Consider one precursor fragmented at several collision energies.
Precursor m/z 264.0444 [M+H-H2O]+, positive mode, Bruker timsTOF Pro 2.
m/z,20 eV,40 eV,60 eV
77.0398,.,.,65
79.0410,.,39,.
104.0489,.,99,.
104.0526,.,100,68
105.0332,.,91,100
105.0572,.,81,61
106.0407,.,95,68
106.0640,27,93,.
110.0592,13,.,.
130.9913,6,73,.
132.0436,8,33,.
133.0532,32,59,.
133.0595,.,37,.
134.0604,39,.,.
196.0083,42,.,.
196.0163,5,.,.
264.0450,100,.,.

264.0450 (C11H10N3O3S+) rules the low-energy spectrum, and 105.0332 (C7H5O+) rules the high-energy one.
So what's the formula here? C11H11N3O4S. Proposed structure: Cc1cc(NS(=O)(=O)c2cn[nH]c2)ccc1C(=O)O.
